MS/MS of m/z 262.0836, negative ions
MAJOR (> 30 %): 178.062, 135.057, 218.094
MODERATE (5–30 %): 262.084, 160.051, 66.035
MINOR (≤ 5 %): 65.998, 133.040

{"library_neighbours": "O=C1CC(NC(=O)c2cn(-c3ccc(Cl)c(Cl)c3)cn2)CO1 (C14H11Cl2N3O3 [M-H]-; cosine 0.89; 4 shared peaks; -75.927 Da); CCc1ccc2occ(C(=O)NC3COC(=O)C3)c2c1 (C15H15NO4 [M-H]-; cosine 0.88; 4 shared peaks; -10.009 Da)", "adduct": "[M-H]-", "candidate_formulas": "C12H19ClFNS (-0.8 ppm), C12H13N3O4 (+1.0 ppm), C8H17F3NO3P (+4.0 ppm), C15H12F3N (-5.0 ppm), C7H13F4N3O3 (+6.0 ppm); 20 CHNOPSFCl formulas within 10 ppm", "formula": "C12H13N3O4", "rdbe": "8", "groups": "lactone, amide, pyrimidine", "name": "2-cyclopropyl-6-oxo-N-[(3S)-5-oxooxolan-3-yl]-1,6-dihydropyrimidine-4-carboxamide", "smiles": "O=C1CC(NC(=O)c2cc(=O)[nH]c(C3CC3)n2)CO1", "instrument": "Bruker timsTOF Pro 2", "collision_energy": "20/40/60 eV combined", "ccs": "164.3"}
